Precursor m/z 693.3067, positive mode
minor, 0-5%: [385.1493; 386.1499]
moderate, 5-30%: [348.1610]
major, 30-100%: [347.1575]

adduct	[2M+H]+
formula	C19H20F2N2O2
instrument	Bruker timsTOF Pro 2
collision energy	20 eV
ccs	253.1
